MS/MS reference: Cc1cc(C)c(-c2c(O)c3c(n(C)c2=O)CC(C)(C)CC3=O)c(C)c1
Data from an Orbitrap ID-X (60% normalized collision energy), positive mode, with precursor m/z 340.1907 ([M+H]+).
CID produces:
55.0540	5	C4H7+
56.0492	7
83.0488	74	C5H7O+
96.0805	5
98.0594	3
124.1118	33
133.1010	74
140.1069	7
152.1069	5	C9H14NO+
169.1012	3
178.0499	4	C9H8NO3+
180.1020	100	C10H14NO2+
198.1125	12
234.1127	10
284.2016	12	C19H26NO+
340.1920	11	C21H26NO3+
